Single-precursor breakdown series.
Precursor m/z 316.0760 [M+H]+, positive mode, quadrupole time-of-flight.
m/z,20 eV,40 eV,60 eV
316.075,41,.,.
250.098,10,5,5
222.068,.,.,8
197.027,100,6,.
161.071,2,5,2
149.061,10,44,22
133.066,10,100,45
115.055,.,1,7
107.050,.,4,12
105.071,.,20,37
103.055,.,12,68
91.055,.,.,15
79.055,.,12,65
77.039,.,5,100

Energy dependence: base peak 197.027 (C9H9O3S+) at low CE -> 77.039 (C6H5+) at high CE.
Q: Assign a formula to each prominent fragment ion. 197.027 C9H9O3S+; 133.066 C9H9O+; 107.050 C7H7O+; 105.071 C8H9+; 103.055 C8H7+; 91.055 C7H7+; 79.055 C6H7+; 77.039 C6H5+. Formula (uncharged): C15H13N3O3S. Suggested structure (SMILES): C1c2cc(S(=O)(=O)Nc3ccc(C#N)cn3)ccc2OC1C. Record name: N-(5-cyanopyridin-2-yl)-2-methyl-2,3-dihydro-1-benzofuran-5-sulfonamide.
